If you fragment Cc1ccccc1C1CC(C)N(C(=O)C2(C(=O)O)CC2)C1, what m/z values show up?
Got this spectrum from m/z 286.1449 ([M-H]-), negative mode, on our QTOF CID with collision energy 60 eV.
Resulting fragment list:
156.081,161
131.049,180
124.077,747
122.060,210
115.055,151
108.045,165
106.066,149
105.070,250
97.066,399
94.028,503
84.043,380
83.049,999
Collision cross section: 171.7
